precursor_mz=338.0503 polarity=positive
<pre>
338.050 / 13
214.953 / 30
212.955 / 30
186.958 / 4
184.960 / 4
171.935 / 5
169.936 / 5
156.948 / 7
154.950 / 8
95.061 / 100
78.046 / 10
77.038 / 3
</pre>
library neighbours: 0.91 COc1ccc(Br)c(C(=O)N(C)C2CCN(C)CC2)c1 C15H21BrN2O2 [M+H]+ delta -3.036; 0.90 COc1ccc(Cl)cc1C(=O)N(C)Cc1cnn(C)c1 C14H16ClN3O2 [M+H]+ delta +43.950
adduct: [M+H]+
formula: C14H16BrN3O2
fragments: 212.955 C8H6BrO2+; 95.061 C5H7N2+; 78.046 C6H6+
smiles: COc1ccc(C(=O)N(C)Cc2nccn2C)cc1Br
instrument: Bruker timsTOF Pro 2
collision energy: 20/40/60 eV combined
ccs: 173.4
